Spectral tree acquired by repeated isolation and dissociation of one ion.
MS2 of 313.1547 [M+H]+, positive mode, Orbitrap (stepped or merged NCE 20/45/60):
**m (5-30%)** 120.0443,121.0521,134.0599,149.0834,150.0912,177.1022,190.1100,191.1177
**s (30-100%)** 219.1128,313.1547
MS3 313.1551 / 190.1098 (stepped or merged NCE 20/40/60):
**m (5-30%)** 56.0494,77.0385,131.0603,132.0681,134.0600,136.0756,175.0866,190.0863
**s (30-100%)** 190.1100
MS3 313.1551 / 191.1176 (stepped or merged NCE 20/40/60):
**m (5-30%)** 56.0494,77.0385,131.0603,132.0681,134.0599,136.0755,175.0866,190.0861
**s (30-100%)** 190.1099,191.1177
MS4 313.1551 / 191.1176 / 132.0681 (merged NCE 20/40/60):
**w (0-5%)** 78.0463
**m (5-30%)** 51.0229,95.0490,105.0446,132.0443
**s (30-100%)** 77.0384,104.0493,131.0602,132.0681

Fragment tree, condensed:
C18H21N2O3+, minus C7H7O2 gives C11H14N2O+
C18H21N2O3+, minus C7H6O2 gives C11H15N2O+, minus C3H7O gives C8H8N2+
Determine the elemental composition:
C18H20N2O3
Which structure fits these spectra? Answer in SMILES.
COc1ccccc1N1CCN(C(=O)Oc2ccccc2)CC1
What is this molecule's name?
phenyl 4-(2-methoxyphenyl)piperazine-1-carboxylate
